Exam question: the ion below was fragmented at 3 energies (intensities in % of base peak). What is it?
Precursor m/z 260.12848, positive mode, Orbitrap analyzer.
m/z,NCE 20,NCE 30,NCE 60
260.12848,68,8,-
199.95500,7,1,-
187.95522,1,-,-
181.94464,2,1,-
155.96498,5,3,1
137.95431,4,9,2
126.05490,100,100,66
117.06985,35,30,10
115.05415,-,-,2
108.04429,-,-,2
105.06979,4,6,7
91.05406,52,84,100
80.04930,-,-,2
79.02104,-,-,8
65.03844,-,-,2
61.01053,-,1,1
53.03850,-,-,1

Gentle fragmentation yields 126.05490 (C6H8NO2+) as the main ion, while stronger fragmentation makes 91.05406 (C7H7+) the main ion.
- What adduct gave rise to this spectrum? [M+H]+
- Which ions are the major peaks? 126.05490 C6H8NO2+; 117.06985 C9H9+; 91.05406 C7H7+
- Neutral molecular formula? C15H17NO3
- Structure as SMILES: Cc1c(O)c(=O)ccn1C(CO)Cc1ccccc1
